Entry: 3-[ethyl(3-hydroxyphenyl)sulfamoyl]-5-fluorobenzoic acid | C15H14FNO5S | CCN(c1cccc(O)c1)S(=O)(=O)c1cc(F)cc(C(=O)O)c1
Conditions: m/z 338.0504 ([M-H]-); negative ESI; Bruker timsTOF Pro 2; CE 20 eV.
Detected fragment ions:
#m/z	height	Annotation
338.0507	44	C15H13FNO5S-
294.0611	18	C14H13FNO3S-
230.0988	100
159.0622	8
158.9923	17	C6H4FO2S-
